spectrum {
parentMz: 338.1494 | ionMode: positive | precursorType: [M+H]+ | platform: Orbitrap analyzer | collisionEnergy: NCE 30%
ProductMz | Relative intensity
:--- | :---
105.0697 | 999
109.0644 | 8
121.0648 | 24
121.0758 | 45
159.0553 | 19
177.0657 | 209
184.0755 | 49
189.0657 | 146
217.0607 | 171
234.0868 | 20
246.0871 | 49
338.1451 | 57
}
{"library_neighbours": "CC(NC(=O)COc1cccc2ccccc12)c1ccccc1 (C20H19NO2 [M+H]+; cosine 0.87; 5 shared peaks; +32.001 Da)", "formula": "C19H19N3O3", "fragments": "246.0871 C12H12N3O3+; 217.0607 C11H9N2O3+; 189.0657 C10H9N2O2+; 177.0657 C9H9N2O2+; 105.0697 C8H9+", "smiles": "Cc1ccc(CNC(=O)COc2cc(=O)n3cccc(C)c3n2)cc1"}
